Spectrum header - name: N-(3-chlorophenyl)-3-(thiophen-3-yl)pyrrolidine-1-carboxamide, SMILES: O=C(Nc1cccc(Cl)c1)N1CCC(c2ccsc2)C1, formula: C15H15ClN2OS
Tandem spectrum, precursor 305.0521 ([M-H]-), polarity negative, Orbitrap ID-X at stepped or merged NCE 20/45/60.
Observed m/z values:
41.998 (rel. int. 53), 109.011 (rel. int. 28), 116.013 (rel. int. 24), 126.011 (rel. int. 299), 151.990 (rel. int. 219), 305.052 (rel. int. 1000)
